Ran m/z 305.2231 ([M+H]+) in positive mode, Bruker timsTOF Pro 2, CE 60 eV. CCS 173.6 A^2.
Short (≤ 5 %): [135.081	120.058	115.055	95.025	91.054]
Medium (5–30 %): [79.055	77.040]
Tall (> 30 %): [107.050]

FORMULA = C18H28N2O2
PRECURSOR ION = C18H29N2O2+
DIAGNOSTIC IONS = 107.050 = hydroxybenzyl; 91.054 = benzyl/tropylium; 77.040 = phenyl
GROUPS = phenol, urea, benzene ring
SMILES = CC(Cc1ccc(O)cc1)NC(=O)N(C)C1CCCCCC1
